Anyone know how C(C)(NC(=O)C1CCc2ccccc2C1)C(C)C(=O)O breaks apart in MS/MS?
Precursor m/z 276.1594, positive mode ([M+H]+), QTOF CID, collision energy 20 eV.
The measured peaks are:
131.086: 100 [C10H11+], 258.149: 41 [C16H20NO2+], 118.087: 35 [C5H12NO2+], 100.076: 29 [C5H10NO+]
202.123: 16 [C13H16NO+], 276.160: 10 [C16H22NO3+], 83.050: 8 [C5H7O+], 159.081: 5 [C11H11O+]
